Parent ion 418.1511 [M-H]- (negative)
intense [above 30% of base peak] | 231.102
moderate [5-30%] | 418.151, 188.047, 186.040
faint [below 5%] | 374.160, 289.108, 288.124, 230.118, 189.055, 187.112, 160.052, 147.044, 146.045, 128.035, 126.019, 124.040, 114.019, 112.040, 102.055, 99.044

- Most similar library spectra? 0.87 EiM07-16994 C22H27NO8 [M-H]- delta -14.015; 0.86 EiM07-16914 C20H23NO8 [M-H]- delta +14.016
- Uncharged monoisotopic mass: 419.1580
- What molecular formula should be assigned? C21H25NO8
- Assigned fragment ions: 231.102 C14H15O3-, 188.047 C11H8O3-, 186.040 C7H8NO5-
- How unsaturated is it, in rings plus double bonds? 10
- Compound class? Organic acids and derivatives > Carboxylic acids and derivatives > Amino acids, peptides, and analogues
- Candidate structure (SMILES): CCCCc1cc(=O)oc2c(C)c(OCC(=O)NC(CCC(=O)O)C(=O)O)ccc12
- Title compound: EiM07-16978
- Instrument: Orbitrap ID-X
- Which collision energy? stepped or merged NCE 20/30/60
